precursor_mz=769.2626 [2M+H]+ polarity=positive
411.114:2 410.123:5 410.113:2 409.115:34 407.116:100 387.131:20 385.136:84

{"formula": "C18H25ClN2O3S", "instrument": "Bruker timsTOF Pro 2", "collision_energy": "20 eV", "ccs": "259.0"}
